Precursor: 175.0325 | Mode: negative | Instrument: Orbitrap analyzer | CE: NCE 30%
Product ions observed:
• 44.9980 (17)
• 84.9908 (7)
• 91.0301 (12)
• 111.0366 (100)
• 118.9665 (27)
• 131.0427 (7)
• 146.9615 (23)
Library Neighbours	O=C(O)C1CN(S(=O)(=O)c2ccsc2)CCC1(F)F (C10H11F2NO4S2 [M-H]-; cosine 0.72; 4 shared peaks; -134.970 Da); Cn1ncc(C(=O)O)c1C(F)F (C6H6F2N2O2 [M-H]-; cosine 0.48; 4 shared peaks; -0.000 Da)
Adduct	[M-H]-
Neutral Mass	176.0397
Formula	C6H6F2N2O2
Fragments	131.0427 C5H5F2N2-; 111.0366 C5H4FN2-; 91.0301 C5H3N2-; 44.9980 CHO2-
